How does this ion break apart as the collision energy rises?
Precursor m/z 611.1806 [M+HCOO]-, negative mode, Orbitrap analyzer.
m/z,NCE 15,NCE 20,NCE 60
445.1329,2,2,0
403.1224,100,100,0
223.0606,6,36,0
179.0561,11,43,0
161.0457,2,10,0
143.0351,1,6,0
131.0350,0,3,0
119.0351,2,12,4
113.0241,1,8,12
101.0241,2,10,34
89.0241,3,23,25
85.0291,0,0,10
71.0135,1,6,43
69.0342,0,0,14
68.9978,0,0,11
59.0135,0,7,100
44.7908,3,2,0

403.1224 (C17H23O11-) rules the low-energy spectrum, and 59.0135 (C2H3O2-) rules the high-energy one.
Q: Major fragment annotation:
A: 403.1224 C17H23O11-, 223.0606 C11H11O5-, 179.0561 C6H11O6-, 161.0457 C6H9O5-, 119.0351 C4H7O4-, 113.0241 C5H5O3-, 101.0241 C4H5O3-, 89.0241 C3H5O3-
Q: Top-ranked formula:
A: C23H34O16
Q: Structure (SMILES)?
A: CC=C1C(OC2OC(CO)C(O)C(O)C2O)OC=C(C(=O)OC)C1CC(=O)OC1OC(CO)C(O)C(O)C1O
Q: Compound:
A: Methyl glucooleoside
Q: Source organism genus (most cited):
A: Syringa
